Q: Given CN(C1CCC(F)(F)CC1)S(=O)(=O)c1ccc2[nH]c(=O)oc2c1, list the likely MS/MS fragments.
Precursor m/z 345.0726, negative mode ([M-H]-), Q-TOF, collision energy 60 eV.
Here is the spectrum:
(90.011,7)
(121.017,2)
(133.017,100)
(149.012,11)
CCS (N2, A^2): 174.5
